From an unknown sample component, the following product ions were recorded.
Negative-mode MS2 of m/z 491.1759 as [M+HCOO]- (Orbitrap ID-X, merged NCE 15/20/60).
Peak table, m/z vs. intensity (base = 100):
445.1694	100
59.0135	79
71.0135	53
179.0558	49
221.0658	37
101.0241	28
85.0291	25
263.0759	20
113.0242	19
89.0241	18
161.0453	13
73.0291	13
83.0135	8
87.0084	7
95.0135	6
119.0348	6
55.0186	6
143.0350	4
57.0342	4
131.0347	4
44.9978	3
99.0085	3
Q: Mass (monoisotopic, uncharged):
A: 446.1788
Q: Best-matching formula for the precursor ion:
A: C21H31O13-
Q: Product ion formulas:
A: 445.1694 C20H29O11-; 263.0759 C10H15O8-; 221.0658 C8H13O7-; 179.0558 C6H11O6-; 101.0241 C4H5O3-; 85.0291 C4H5O2-; 71.0135 C3H3O2-; 59.0135 C2H3O2-
Q: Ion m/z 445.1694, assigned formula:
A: C20H29O11-
Q: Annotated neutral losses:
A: CH2O2 (formic acid from the adduct) to 445.1694
Q: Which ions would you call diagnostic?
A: 113.0242 = hexuronic-acid or hexose ring fragment; 59.0135 = acetate or sugar cross-ring ion
Q: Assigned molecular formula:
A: C20H30O11
Q: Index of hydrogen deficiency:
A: 6
Q: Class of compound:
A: Organic oxygen compounds > Organooxygen compounds > Carbohydrates and carbohydrate conjugates
Q: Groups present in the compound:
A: alcohol, glycoside, benzene ring
Q: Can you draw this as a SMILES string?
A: OCC1OC(OCCc2ccccc2)C(OC2OC(CO)C(O)C(O)C2O)C(O)C1O
Q: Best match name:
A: Phenethyl sophoroside
